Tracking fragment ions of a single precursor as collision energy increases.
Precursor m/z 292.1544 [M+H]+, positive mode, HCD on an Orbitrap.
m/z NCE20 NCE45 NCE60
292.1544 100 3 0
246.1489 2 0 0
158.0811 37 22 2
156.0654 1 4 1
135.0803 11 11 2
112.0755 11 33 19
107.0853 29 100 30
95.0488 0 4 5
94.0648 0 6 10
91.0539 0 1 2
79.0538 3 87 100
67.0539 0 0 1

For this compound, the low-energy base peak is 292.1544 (C16H22NO4+) and the high-energy base peak is 79.0538 (C6H7+).
- Assign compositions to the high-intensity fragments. 158.0811 C7H12NO3+; 135.0803 C9H11O+; 112.0755 C6H10NO+; 107.0853 C8H11+; 94.0648 C6H8N+; 79.0538 C6H7+
- Molecular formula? C16H21NO4
- Annotated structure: C1C2OCCC2N(C(=O)C2CC3C=CC2CC3)C1C(=O)O
